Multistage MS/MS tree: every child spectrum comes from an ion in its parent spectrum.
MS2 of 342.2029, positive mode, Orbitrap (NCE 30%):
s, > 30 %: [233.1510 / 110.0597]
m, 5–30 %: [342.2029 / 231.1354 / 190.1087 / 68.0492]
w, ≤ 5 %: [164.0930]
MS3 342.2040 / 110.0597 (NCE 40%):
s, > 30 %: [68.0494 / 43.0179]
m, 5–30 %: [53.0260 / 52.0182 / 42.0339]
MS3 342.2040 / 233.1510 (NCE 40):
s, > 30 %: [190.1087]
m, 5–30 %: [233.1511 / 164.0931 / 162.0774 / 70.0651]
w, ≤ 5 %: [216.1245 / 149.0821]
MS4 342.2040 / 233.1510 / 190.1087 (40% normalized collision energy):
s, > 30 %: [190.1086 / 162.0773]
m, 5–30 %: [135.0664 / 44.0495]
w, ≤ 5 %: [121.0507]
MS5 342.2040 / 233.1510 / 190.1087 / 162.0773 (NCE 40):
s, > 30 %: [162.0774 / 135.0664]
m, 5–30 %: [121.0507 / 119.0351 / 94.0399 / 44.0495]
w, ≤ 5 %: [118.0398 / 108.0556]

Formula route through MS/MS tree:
C17H24N7O+, minus C11H16N6 gives C6H8NO+
C17H24N7O+, minus C6H7NO gives C11H17N6+, minus C2H5N gives C9H12N5+, minus C2H4 gives C7H8N5+
{"adduct": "[M+H]+", "formula": "C17H23N7O", "smiles": "CCn1cnc2c(N3CCN(Cc4c(C)noc4C)CC3)ncnc21"}
